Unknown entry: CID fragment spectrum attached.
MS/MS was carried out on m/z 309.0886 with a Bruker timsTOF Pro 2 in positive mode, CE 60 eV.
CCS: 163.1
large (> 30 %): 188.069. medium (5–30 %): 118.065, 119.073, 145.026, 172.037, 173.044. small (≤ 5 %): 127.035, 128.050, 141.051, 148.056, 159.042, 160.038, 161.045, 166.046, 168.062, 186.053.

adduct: [M+H]+
neutral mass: 308.0806
precursor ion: C12H16F3N2O2S+
fragments: 188.069 C9H9F3N+; 172.037 C8H5F3N+; 145.026 C7H4F3+; 119.073 C8H9N+; 118.065 C8H8N+
formula: C12H15F3N2O2S
rdbe: 5
groups: aniline nitrogen; sulfonamide; benzene ring; piperazine; trifluoromethyl
smiles: CS(=O)(=O)N1CCN(c2cccc(C(F)(F)F)c2)CC1
